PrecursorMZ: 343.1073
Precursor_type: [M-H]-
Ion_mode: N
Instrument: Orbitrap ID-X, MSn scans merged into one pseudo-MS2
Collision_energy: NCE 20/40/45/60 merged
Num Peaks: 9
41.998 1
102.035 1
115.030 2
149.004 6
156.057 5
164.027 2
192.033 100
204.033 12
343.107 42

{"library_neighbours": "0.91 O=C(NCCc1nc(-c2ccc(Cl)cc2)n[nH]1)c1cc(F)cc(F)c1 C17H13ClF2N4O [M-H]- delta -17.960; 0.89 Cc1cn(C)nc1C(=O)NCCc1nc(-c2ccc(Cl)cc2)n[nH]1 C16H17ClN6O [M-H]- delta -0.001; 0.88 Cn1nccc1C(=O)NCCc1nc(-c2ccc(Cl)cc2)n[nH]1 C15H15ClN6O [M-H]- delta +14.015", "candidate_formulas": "C14H13FN8O2 (+0.1 ppm), C7H18F5N6O2P (-0.9 ppm), C16H17ClN6O (-1.9 ppm); 43 CHNOPSFCl formulas within 5 ppm", "formula": "C16H17ClN6O", "precursor_ion": "C16H16ClN6O-", "fragments": "204.033 C10H7ClN3-, 192.033 C9H7ClN3-, 156.057 C9H6N3-", "smiles": "C(CNC(=O)c1cn(C)nc1C)c1nc(-c2ccc(Cl)cc2)n[nH]1"}
